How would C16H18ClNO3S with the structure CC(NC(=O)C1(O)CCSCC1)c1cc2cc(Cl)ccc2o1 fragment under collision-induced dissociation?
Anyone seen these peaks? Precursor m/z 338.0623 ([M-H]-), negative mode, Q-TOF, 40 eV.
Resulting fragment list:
115.0204 4%
150.9959 100%
153.0112 17%
179.0262 7%
194.0382 59%
195.0205 2%
Collision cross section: 182.8
